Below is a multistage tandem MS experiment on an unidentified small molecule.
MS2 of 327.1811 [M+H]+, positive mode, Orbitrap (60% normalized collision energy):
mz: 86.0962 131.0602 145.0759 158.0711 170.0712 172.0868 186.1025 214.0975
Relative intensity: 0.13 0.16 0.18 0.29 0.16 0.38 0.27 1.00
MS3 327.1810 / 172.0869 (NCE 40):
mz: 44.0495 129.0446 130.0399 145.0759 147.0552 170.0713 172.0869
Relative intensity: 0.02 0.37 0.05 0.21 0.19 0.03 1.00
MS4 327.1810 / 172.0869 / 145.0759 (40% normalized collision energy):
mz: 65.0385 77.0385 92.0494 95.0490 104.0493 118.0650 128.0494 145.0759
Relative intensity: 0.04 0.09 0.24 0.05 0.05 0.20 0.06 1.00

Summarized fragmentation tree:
C18H23N4O2+, minus C8H13NO2 gives C10H10N3+, minus CHN gives C9H9N2+
Q: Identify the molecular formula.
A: C18H22N4O2
Q: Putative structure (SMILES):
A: c12ccccc1ncc(N1CCOC(C(=O)N3CCCCC3)C1)n2
